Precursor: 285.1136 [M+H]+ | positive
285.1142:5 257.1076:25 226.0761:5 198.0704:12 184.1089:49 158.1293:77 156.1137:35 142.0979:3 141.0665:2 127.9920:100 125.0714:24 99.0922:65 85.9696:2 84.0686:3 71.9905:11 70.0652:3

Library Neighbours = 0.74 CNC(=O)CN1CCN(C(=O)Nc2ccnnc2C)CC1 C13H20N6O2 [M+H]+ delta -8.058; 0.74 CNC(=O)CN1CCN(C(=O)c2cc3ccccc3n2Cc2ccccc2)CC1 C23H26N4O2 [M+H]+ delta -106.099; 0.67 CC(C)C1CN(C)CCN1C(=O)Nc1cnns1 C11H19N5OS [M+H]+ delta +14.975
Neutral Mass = 284.1055
Formula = C10H16N6O2S
Fragments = 226.0761 C8H12N5OS+; 184.1089 C8H14N3O2+; 158.1293 C7H16N3O+; 156.1137 C7H14N3O+; 127.9920 C3H2N3OS+; 125.0714 C6H9N2O+; 99.0922 C5H11N2+; 70.0652 C4H8N+
Name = 4-[(methylcarbamoyl)methyl]-N-(1,2,3-thiadiazol-5-yl)piperazine-1-carboxamide
Smiles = CNC(=O)CN1CCN(C(=O)Nc2cnns2)CC1
Instrument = Bruker timsTOF Pro 2
Collision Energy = stepped 20/40/60 eV
Ccs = 168.9
